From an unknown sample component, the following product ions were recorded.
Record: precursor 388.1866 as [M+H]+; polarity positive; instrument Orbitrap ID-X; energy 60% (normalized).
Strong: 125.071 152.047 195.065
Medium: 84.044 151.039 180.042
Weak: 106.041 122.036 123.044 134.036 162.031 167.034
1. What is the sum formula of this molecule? C20H25N3O5
2. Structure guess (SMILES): COc1ccc(C(=O)N2CCC(Oc3cc(C)nc(C)n3)C2)c(OC)c1OC
